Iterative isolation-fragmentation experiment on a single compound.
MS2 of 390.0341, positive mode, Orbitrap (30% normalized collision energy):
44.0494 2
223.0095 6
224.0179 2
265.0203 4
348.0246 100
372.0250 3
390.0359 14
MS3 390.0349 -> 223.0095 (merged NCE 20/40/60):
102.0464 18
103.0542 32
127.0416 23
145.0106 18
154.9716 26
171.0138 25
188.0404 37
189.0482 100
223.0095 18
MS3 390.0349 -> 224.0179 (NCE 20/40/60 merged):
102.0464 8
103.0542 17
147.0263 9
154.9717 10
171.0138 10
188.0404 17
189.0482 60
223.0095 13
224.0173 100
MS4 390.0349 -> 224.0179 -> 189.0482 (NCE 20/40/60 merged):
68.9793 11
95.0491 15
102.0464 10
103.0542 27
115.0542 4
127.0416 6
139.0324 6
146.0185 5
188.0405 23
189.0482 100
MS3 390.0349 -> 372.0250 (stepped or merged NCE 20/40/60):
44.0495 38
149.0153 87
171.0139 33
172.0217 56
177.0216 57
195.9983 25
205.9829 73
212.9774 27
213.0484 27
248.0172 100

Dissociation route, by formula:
C14H17ClN3O4S2+ -(H2O)-> C14H15ClN3O3S2+
Adduct	[M+H]+
Formula	C14H16ClN3O4S2
Class	Benzenoids > Benzene and substituted derivatives > Benzenesulfonamides
Name	PIK-93
Smiles	CC(=O)Nc1nc(C)c(-c2ccc(Cl)c(S(=O)(=O)NCCO)c2)s1
